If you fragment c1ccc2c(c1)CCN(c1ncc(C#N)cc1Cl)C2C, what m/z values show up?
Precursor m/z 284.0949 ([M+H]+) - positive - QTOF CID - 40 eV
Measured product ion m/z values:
• MZ:91.055; y:100; id:C7H7+
• MZ:166.017; y:72; id:C7H5ClN3+
• MZ:131.086; y:37; id:C10H11+
• MZ:116.062; y:34; id:C9H8+
• MZ:178.017; y:29; id:C8H5ClN3+
• MZ:129.070; y:20; id:C10H9+
• MZ:103.055; y:14; id:C8H7+
• MZ:115.055; y:14; id:C9H7+
• MZ:105.070; y:12; id:C8H9+
• MZ:254.049; y:12; id:C14H9ClN3+
• MZ:136.990; y:10; id:C6H2ClN2+
• MZ:77.039; y:4; id:C6H5+
• MZ:128.062; y:4; id:C10H8+
• MZ:103.029; y:4; id:C6H3N2+
• MZ:154.017; y:4; id:C6H5ClN3+
Ion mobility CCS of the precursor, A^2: 165.9
